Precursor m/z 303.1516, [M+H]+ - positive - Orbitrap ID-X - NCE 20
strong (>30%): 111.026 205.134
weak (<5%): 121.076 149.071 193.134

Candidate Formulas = C14H20F2N2O3 (+0.4 ppm), C12H22F4N2S (+1.1 ppm), C15H24FO3P (-1.3 ppm), C9H18N8O4 (-2.6 ppm), C17H22N2OS (-3.2 ppm); 16 CHNOPSFCl formulas within 5 ppm
Formula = C17H22N2OS
Fragments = 205.134 C12H17N2O+, 193.134 C11H17N2O+, 149.071 C8H9N2O+, 111.026 C6H7S+
Groups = amide, aniline nitrogen, benzene ring, thiophene
Smiles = Cc1ccc(CNc2cccc(NC(=O)CC(C)C)c2)s1
